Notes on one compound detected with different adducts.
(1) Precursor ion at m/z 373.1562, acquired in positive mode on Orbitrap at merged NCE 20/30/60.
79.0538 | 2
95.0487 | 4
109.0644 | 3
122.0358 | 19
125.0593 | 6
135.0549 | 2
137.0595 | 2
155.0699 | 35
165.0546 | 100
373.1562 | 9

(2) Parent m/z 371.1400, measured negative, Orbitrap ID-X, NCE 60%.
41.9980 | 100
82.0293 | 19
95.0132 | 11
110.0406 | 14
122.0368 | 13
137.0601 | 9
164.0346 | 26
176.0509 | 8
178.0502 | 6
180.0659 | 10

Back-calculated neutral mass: 372.1489 from 373.1562 as [M+H]+, 372.1473 from 371.1400 as [M-H]-.
- Suggest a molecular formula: C20H21FN2O4
- Top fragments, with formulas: from the [M+H]+ precursor, 165.0546 C9H9O3+; 125.0593 C7H9O2+; 122.0358 C7H6O2+; 95.0487 C6H7O+
- Structure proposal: COc1cc(OC)cc(C(=O)NCC2CC(=O)N(c3ccc(F)cc3)C2)c1
